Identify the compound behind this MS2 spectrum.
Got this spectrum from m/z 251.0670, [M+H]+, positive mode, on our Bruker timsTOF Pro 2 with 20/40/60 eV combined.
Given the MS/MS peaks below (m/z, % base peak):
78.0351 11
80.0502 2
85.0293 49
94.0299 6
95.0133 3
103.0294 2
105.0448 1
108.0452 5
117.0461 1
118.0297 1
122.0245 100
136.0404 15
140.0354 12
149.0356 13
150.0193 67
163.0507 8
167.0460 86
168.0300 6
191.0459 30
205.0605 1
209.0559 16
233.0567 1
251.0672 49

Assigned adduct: [M+H]+. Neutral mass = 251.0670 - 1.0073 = 250.0597 Da.
Formula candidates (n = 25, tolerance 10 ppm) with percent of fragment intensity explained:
C11H10N2O5 +3.0 ppm, 100%
C9H12F2N2O2S +3.9 ppm, 94%
C6H11ClN6O3 +6.4 ppm, 76%
C9H7FN6O2 -6.9 ppm, 57%
C10H11N4O2P -9.0 ppm, 50%
The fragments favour C11H10N2O5 (+3.0 ppm; RDBE 8).
Subformula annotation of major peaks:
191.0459 C9H7N2O3+, loss of C2H4O2
167.0460 C7H7N2O3+, loss of C4H4O2
150.0193 C7H4NO3+, loss of C4H7NO2
122.0245 C6H4NO2+, loss of C5H7NO3
85.0293 C4H5O2+, loss of C7H6N2O3
Record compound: 6-{[(3S)-5-oxooxolan-3-yl]carbamoyl}pyridine-3-carboxylic acid [C11H10N2O5] O=C1CC(NC(=O)c2ccc(C(=O)O)cn2)CO1
